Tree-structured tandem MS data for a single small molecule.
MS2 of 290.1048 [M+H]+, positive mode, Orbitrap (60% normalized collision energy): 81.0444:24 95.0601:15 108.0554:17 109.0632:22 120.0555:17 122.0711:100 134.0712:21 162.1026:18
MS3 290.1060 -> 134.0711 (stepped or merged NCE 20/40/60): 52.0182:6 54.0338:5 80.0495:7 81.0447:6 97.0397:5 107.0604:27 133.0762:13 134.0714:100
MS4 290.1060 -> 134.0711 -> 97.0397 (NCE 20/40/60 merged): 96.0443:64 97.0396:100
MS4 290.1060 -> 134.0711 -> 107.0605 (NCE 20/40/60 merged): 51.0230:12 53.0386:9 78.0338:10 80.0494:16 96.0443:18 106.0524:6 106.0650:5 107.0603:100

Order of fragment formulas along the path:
C15H17ClN3O+ -(C8H9ClO)-> C7H8N3+ -(CHN)-> C6H7N2+
Formula	C15H16ClN3O
Smiles	C1CC(Oc2ccccc2Cl)CCN1c1cnccn1
